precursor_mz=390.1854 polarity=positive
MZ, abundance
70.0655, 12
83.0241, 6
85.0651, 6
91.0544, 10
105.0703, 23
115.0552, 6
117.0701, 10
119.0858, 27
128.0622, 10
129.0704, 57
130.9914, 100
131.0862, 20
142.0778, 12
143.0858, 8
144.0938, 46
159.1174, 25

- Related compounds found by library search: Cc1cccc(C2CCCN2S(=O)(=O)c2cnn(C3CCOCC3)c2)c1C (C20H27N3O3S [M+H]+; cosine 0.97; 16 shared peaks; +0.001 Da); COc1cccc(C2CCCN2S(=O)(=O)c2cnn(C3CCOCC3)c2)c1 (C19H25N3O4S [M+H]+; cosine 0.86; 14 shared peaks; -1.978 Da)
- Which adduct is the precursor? [M+H]+
- Based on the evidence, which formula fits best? C20H27N3O3S
- MS2 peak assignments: 144.0938 C11H12+, 130.9914 C3H3N2O2S+, 129.0704 C10H9+
- In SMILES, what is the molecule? Cc1ccc(C)c(C2CCCN2S(=O)(=O)c2cnn(C3CCOCC3)c2)c1
- Instrument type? Bruker timsTOF Pro 2
- Which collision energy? 60 eV
- CCS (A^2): 188.8
